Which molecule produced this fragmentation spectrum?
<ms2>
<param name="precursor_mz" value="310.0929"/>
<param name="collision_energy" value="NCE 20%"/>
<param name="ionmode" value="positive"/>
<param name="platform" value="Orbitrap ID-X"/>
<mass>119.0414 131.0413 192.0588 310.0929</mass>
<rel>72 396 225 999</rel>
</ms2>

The [M+H]+ assignment implies a neutral mass of 310.0929 - 1.0073 = 309.0856 Da.
Formula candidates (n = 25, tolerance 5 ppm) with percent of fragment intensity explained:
C12H15ClF3N3O +0.2 ppm, 100%
C13H13F2N5S -1.1 ppm, 100%
C10H14F3N5OS -4.8 ppm, 100%
Rather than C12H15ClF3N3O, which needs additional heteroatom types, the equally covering C13H13F2N5S is selected (-1.1 ppm, RDBE 9).
Explaining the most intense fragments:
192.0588 C9H10N3S+, loss of C4H4F2N2
131.0413 C5H5F2N2+, loss of C8H9N3S
119.0414 C4H5F2N2+, loss of C9H9N3S
Bond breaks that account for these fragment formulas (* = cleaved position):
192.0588 *CNc1ncnc2sc(C)c(C)c12
131.0413 *Cc1nccn1C(F)F
119.0414 *c1nccn1C(F)F
In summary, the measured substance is Cc1sc2ncnc(NCc3nccn3C(F)F)c2c1C, of composition C13H13F2N5S.
